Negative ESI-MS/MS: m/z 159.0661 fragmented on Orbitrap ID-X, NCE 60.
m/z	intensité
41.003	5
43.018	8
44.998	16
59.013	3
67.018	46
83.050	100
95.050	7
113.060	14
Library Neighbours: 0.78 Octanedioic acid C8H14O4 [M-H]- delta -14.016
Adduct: [M-H]-
Formula: C7H12O4
Groups: carboxylic acid, alcohol
Smiles: O=C(O)C(O)C1CCOCC1
